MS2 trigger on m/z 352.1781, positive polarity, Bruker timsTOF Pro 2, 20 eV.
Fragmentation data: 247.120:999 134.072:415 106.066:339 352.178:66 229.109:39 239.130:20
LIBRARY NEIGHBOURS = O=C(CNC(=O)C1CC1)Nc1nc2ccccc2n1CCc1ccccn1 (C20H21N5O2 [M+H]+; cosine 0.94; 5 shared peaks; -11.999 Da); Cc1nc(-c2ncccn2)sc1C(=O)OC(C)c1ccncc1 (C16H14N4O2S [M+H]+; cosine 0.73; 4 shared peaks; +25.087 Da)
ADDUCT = [M+H]+
NEUTRAL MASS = 351.1695
FORMULA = C19H21N5O2
FRAGMENTS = 247.120 C12H15N4O2+, 229.109 C12H13N4O+, 134.072 C7H8N3+, 106.066 C7H8N+
SMILES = CC(=O)NC(C)C(=O)Nc1nc2ccccc2n1CCc1ccccn1
